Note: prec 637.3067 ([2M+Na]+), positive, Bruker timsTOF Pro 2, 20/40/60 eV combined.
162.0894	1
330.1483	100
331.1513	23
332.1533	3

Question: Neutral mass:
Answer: 307.1584
Question: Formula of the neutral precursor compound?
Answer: C17H22FNO3
Question: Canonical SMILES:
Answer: CC(C(=O)N1CCCCC1CCC(=O)O)c1ccccc1F
